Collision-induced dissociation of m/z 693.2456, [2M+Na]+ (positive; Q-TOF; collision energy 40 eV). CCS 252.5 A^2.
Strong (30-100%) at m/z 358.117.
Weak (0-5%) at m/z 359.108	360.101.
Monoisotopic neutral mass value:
335.1270
Which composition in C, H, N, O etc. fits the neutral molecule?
C19H17N3O3
Parent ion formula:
C38H34N6NaO6+
Main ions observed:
358.117 C19H17N3NaO3+
